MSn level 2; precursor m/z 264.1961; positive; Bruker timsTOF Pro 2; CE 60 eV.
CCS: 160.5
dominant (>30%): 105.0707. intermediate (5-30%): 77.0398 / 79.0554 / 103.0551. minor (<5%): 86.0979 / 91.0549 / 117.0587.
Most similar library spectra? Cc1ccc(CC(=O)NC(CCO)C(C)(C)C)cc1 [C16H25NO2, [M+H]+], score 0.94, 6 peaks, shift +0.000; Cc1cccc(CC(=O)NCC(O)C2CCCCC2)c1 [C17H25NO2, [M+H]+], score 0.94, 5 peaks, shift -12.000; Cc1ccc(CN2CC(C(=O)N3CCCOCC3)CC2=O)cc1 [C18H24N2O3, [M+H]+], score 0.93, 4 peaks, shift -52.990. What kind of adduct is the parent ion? [M+H]+. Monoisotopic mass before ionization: 263.1885. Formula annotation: C16H25NO2. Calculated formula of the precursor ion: C16H26NO2+. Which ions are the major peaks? 105.0707 C8H9+, 103.0551 C8H7+, 79.0554 C6H7+, 77.0398 C6H5+. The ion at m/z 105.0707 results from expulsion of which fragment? C8H17NO2. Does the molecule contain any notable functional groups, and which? amide, alcohol, benzene ring. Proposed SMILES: C(C(=O)NC(CCO)C(C)(C)C)c1ccccc1C.
